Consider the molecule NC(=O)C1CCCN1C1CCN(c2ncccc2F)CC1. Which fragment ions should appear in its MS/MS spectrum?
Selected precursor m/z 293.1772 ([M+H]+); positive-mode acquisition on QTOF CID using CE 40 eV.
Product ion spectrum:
      m/z (Th)  intensity [%]            ion
      179.0988             17     C10H12FN2+
      151.0674             22       C8H8FN2+
      125.0520            100       C6H6FN2+
      123.0362              2       C6H4FN2+
      110.0972              7        C7H12N+
       96.0250              3        C5H3FN+
Ion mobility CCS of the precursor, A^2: 163.5
